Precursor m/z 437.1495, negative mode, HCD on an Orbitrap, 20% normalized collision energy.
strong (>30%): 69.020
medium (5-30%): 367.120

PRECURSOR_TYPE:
[M-H]-
Top-ranked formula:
C22H23ClN6O2
How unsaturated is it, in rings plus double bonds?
14
State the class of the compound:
Organoheterocyclic compounds > Indoles and derivatives > Indoles
Annotated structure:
COc1ccc2[nH]cc(CCNC(=O)CC(Cn3cnnn3)c3ccc(Cl)cc3)c2c1
